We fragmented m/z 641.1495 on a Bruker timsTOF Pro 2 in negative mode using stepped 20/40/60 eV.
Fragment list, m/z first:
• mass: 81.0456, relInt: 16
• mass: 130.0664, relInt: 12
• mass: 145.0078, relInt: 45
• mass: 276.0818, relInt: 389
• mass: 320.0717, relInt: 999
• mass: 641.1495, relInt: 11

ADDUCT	[2M-H]-
FORMULA	C14H15N3O4S
NAME	2-{1-[(1-methyl-1H-pyrazol-3-yl)sulfonyl]-2,3-dihydro-1H-indol-3-yl}acetic acid
SMILES	Cn1ccc(S(=O)(=O)N2CC(CC(=O)O)c3ccccc32)n1
